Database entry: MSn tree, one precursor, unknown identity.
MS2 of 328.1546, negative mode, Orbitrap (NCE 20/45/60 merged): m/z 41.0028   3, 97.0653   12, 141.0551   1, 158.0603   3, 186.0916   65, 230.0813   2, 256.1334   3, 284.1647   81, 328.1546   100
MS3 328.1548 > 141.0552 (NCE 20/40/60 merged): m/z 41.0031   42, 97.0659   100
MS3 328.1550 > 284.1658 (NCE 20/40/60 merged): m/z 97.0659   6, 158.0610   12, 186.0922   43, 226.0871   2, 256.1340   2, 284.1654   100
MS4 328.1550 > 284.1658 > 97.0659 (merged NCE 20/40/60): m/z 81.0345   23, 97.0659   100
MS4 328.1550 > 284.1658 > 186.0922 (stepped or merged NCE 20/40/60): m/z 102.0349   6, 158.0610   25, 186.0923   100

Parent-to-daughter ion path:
C19H22NO4- -(C12H13NO)-> C7H9O3-
C19H22NO4- -(CO2)-> C18H22NO2- -(C12H13NO)-> C6H9O-
C19H22NO4- -(CO2)-> C18H22NO2- -(C6H10O)-> C12H12NO-
1. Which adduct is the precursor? [M-H]-
2. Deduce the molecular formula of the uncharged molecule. C19H23NO4
3. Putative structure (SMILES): CC(C)(CC(=O)O)CC(=O)Nc1ccc2oc3c(c2c1)CCCC3
